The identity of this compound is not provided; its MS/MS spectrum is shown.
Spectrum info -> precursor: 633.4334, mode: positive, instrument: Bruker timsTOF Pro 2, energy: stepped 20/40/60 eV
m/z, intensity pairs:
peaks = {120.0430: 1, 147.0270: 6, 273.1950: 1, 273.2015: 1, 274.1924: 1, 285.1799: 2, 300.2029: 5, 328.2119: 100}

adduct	[2M+Na]+
formula	C16H27N5O
smiles	Cn1nncc1NC(=O)N1CCC(CC2CCCCC2)CC1
name	4-(cyclohexylmethyl)-N-(1-methyl-1H-1,2,3-triazol-5-yl)piperidine-1-carboxamide
